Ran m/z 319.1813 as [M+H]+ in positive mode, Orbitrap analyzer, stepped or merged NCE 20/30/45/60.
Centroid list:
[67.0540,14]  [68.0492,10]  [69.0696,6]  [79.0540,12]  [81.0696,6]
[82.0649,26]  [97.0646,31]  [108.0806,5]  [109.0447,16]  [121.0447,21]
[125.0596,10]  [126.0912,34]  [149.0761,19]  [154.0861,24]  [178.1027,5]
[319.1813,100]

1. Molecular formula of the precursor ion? C18H24FN2O2+
2. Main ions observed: 154.0861 C8H12NO2+, 126.0912 C7H12NO+, 121.0447 C8H6F+, 97.0646 C6H9O+, 82.0649 C5H8N+
3. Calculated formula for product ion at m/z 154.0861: C8H12NO2+
4. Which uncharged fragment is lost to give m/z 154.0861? C10H12FN
5. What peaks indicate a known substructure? 109.0447 = fluorobenzyl
6. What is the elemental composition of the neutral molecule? C18H23FN2O2
7. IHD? 8
8. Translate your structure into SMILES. Fc1ccc(C2(CNC(=O)C34CNCC3CCOC4)CC2)cc1
